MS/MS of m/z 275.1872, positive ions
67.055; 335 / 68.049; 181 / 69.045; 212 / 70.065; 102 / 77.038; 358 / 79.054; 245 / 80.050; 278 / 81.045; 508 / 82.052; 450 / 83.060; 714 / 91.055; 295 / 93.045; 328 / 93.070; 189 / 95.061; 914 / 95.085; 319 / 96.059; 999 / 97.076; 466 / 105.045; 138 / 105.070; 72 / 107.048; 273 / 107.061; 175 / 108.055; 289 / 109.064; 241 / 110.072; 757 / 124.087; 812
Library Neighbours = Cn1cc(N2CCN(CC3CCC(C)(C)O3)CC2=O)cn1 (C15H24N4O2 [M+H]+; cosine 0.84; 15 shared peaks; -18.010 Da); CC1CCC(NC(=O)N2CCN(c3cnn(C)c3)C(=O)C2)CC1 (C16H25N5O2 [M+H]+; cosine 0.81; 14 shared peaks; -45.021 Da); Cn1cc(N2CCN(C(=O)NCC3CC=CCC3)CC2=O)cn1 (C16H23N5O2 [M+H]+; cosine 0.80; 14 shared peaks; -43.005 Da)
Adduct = [M+H]+
Formula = C15H22N4O
Precursor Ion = C15H23N4O+
Rdbe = 7
Smiles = Cn1cc(N2CCN(CC3CC=CCC3)CC2=O)cn1
Name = 4-[(cyclohex-3-en-1-yl)methyl]-1-(1-methyl-1H-pyrazol-4-yl)piperazin-2-one
Instrument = Bruker timsTOF Pro 2
Collision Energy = 60 eV
Ccs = 172.1
